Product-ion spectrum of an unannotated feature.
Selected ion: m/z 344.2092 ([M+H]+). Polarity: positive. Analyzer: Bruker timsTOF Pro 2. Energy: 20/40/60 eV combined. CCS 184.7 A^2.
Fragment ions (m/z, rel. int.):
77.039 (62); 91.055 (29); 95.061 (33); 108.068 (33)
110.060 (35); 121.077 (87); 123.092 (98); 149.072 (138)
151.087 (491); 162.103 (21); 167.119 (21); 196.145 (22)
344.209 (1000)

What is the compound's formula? C18H25N5O2. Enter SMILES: CCc1nnc(C)cc1C(=O)N1CC(COC)C(c2cnn(C)c2)C1. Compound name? 3-ethyl-4-[(3S,4R)-3-(methoxymethyl)-4-(1-methyl-1H-pyrazol-4-yl)pyrrolidine-1-carbonyl]-6-methylpyridazine.
